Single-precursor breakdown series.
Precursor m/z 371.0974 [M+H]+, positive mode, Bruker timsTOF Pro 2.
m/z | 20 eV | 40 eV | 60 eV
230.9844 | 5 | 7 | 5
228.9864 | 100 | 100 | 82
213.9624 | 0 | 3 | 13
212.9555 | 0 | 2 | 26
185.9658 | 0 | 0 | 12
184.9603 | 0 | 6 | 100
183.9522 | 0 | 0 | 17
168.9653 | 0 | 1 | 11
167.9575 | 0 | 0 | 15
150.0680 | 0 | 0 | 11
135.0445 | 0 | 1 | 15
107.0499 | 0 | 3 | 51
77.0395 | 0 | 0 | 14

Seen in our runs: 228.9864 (C9H10BrO2+) tops the low-energy scan, 184.9603 (C7H6BrO+) tops the high-energy scan.
Fragments: 228.9864 C9H10BrO2+, 212.9555 C8H6BrO2+, 184.9603 C7H6BrO+, 183.9522 C7H5BrO+, 168.9653 C7H6Br+, 167.9575 C7H5Br+, 150.0680 C9H10O2+, 135.0445 C8H7O2+
Formula: C16H23BrN2O3
Name: 1-(4-{[(2-bromo-4,5-dimethoxyphenyl)methyl]amino}piperidin-1-yl)ethan-1-one
Smiles: COc1cc(Br)c(CNC2CCN(C(C)=O)CC2)cc1OC
